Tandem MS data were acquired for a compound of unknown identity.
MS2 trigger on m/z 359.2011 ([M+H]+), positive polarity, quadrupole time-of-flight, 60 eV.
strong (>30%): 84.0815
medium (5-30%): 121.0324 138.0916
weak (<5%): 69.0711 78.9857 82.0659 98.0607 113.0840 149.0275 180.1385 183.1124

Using [M+H]+, the arithmetic 359.2011 - 1.0073 gives 358.1938 Da for M.
Accurate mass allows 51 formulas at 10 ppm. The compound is C17H30N2O4S (+3.3 ppm, 4 rings plus double bonds).
Going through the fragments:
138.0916 C8H12NO+, loss of C9H19NO3S
121.0324 C4H9O2S+, loss of C13H22N2O2
98.0607 C5H8NO+, loss of C12H23NO3S
84.0815 C5H10N+, loss of C12H21NO4S; tetrahydropyridinium (piperidine type)
69.0711 C5H9+, loss of C12H22N2O4S
Substructure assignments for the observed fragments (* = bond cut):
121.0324 *CCCS(C)(=O)=O
98.0607 *CCCC(=O)N(*)C
84.0815 *C1CCCN(*)C1
69.0711 *C1CC(C)C1
So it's C(CCC(=O)N(C)C1CCCN(C(=O)C2CC(C)C2)C1)S(C)(=O)=O, which fits C17H30N2O4S.
